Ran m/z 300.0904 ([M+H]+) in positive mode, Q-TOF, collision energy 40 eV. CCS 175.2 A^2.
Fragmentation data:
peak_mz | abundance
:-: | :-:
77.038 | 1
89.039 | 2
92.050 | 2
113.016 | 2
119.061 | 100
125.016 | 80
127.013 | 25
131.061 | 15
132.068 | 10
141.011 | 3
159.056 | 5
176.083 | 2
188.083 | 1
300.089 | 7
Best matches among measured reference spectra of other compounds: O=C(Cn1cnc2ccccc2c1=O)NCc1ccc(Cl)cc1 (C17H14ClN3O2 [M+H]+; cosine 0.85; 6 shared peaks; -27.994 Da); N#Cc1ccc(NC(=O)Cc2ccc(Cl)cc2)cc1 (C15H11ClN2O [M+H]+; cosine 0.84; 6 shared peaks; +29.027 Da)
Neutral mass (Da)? 299.0825
Possible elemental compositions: C16H14ClN3O (+2.0 ppm), C10H16ClF2N3O3 (-5.7 ppm), C13H14FNO6 (+8.7 ppm); 39 CHNOPSFCl formulas within 10 ppm
Elemental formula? C16H14ClN3O
Precursor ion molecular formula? C16H15ClN3O+
Peak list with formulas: 131.061 C8H7N2+, 125.016 C7H6Cl+, 119.061 C7H7N2+
Signature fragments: 125.016 = chlorobenzyl
Best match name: 2-(1H-1,3-benzodiazol-1-yl)-N-[(4-chlorophenyl)methyl]acetamide
Structure, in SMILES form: O=C(Cn1cnc2ccccc21)NCc1ccc(Cl)cc1
